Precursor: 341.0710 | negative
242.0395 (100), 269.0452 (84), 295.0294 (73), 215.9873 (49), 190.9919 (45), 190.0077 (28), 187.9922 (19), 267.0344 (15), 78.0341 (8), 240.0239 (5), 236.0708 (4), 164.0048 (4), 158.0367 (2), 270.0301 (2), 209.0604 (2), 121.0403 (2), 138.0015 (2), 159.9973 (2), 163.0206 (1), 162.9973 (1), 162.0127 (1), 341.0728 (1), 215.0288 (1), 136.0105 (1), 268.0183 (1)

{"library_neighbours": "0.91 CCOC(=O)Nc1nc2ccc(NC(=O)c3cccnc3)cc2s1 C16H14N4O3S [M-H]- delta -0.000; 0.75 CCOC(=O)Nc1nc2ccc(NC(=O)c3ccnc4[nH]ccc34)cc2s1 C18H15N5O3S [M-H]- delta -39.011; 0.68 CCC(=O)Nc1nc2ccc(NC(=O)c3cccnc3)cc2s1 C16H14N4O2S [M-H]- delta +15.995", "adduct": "[M-H]-", "candidate_formulas": "C16H14N4O3S (-1.1 ppm), C17H15N2O4P (+3.9 ppm), C11H9F3N8O2 (-5.2 ppm), C23H15ClO (-8.4 ppm), C8H10F4N8O3 (-8.5 ppm); 103 CHNOPSFCl formulas within 10 ppm", "formula": "C16H14N4O3S", "precursor_ion": "C16H13N4O3S-", "neutral_losses": "C2H6O (ethanol) to 295.0294", "smiles": "CCOC(=O)Nc1nc2ccc(NC(=O)c3ccncc3)cc2s1", "name": "ethyl N-[6-(pyridine-4-amido)-1,3-benzothiazol-2-yl]carbamate", "instrument": "Bruker timsTOF Pro 2", "collision_energy": "40 eV", "ccs": "185.6"}
